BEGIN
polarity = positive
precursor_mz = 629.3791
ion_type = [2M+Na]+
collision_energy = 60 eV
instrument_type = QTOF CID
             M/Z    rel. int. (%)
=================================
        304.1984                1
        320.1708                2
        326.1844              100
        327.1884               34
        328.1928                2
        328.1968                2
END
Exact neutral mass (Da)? 303.1947
Formula: C17H25N3O2
Peak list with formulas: 326.1844 C17H25N3NaO2+
